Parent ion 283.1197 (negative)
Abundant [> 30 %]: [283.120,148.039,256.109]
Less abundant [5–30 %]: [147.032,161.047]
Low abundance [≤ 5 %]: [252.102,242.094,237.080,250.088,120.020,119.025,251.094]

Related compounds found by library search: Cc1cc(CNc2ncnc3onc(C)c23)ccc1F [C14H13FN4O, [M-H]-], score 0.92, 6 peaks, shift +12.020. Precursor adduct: [M-H]-. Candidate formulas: C12H20ClF3N2 (+0.9 ppm), C15H16N4O2 (-1.2 ppm), C8H16N10S (-3.6 ppm); 25 CHNOPSFCl formulas within 10 ppm. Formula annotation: C15H16N4O2. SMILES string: COCc1cccc(CNc2ncnc3onc(C)c23)c1. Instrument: Bruker timsTOF Pro 2. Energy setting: stepped 20/40/60 eV. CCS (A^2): 192.2.
